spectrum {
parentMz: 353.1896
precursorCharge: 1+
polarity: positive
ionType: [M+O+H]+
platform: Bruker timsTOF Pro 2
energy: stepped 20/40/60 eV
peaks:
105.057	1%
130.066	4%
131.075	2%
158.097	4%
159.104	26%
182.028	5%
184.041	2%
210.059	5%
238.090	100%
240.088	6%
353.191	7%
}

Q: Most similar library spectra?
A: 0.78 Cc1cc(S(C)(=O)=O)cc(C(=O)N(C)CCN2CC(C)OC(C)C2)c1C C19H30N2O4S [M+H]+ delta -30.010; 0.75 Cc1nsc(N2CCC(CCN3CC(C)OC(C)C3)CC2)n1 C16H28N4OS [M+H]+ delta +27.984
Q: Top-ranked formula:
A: C18H28N2O2S
Q: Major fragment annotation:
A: 238.090 C12H16NO2S+, 210.059 C10H12NO2S+, 182.028 C8H8NO2S+, 159.104 C11H13N+, 158.097 C11H12N+, 130.066 C9H8N+
Q: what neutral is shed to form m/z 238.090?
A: C6H13NO
Q: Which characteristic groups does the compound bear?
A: sulfone; tertiary amine; aniline nitrogen; benzene ring; piperidine
Q: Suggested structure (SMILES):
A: CS(=O)(=O)c1ccc(N2CCCC(N3CCCCCC3)C2)cc1
